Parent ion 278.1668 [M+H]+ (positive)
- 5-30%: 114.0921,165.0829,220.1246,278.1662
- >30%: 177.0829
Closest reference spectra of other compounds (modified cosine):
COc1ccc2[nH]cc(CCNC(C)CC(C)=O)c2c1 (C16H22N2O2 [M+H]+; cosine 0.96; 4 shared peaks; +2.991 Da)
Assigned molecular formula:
C15H20FN3O
Identify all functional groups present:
alcohol; tertiary amine; benzene ring; imidazole; aryl fluoride
Structure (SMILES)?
CCn1c(CN(CCO)C2CC2)nc2cc(F)ccc21
Instrument:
Bruker timsTOF Pro 2
Which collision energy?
20 eV
CCS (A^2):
161.9
